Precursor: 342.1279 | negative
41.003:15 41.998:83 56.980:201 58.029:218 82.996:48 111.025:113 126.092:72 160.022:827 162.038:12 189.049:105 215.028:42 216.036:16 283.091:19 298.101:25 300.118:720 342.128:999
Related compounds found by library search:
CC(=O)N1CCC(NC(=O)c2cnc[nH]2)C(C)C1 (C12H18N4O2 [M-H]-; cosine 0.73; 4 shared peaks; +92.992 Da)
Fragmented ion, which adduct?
[M-H]-
Possible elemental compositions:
C10H17N9O5 (-0.3 ppm), C18H21N3O2S (-0.8 ppm), C16H23FNO4P (+0.9 ppm); 28 CHNOPSFCl formulas within 5 ppm
MolecularFormula:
C18H21N3O2S
Elemental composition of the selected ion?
C18H20N3O2S-
What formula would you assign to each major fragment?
300.118 C16H18N3OS-, 160.022 C9H6NS-, 58.029 C2H4NO-
Groups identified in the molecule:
amide; pyridine; piperidine; thiophene
Structure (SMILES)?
CC(=O)N1CCC(C(=O)NCc2ccnc(-c3cccs3)c2)CC1
Instrument:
Orbitrap ID-X, MSn scans merged into one pseudo-MS2
Collision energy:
stepped or merged NCE 20/40/45/60
